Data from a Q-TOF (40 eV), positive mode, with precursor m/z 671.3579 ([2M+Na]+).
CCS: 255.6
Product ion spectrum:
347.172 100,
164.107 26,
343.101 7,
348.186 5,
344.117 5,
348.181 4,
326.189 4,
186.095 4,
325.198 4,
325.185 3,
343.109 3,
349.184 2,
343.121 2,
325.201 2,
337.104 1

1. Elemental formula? C20H24N2O2
2. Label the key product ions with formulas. 164.107 C10H14NO+
3. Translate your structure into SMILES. CCOc1ccccc1NC(C)C(=O)N1CCc2ccccc2C1
